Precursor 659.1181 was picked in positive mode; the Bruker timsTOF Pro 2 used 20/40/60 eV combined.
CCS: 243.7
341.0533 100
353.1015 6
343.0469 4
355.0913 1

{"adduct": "[2M+Na]+", "formula": "C16H12F2N2OS"}
